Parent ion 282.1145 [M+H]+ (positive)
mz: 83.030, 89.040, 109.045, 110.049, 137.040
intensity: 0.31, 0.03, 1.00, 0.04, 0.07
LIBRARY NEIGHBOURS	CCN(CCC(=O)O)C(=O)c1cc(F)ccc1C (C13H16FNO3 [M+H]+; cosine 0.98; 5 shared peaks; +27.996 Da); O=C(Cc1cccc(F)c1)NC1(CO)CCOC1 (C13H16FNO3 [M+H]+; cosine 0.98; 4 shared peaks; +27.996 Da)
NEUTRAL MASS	281.1063
CANDIDATE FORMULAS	C9H20ClN5OS (-1.7 ppm), C14H16FNO4 (+3.2 ppm), C11H21Cl2N3O (+3.8 ppm), C17H15NO3 (+7.2 ppm); 25 CHNOPSFCl formulas within 10 ppm
FORMULA	C14H16FNO4
SMILES	Cc1ccc(F)cc1C(=O)N1CCOC(CC(=O)O)C1
INSTRUMENT	Bruker timsTOF Pro 2
COLLISION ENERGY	60 eV
CCS	160.1
